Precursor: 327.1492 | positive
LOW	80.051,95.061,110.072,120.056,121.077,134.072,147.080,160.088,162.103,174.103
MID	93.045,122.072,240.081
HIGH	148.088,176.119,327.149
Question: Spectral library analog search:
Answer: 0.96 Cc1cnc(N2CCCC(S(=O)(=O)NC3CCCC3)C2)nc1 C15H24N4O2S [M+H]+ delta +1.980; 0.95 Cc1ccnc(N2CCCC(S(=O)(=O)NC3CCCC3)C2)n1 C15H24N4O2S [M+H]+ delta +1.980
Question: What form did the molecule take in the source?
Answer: [M+H]+
Question: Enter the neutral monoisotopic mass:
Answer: 326.1413
Question: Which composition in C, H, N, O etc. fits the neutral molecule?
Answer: C14H22N4O3S
Question: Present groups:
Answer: sulfonamide; piperidine; morpholine; pyrimidine
Question: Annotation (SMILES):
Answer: Cc1ccnc(N2CCCC(S(=O)(=O)N3CCOCC3)C2)n1
Question: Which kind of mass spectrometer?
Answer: Bruker timsTOF Pro 2
Question: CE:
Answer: 20/40/60 eV combined
Question: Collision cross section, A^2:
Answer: 169.9
